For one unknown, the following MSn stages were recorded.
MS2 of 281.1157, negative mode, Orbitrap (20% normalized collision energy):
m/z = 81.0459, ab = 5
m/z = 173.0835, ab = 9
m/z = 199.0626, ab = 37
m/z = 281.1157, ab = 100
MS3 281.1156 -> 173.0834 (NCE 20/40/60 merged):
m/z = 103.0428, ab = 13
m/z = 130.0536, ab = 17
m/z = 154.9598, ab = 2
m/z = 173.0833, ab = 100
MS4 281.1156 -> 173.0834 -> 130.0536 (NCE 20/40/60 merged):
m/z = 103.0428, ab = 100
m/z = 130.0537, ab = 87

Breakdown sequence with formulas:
C14H13N6O- -(C5H4N2O)-> C9H9N4- -(CH3N2)-> C8H6N2-
{"adduct": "[M-H]-", "formula": "C14H14N6O", "smiles": "Cc1nc(-c2cccc(NC(=O)c3cnn(C)c3)c2)n[nH]1"}
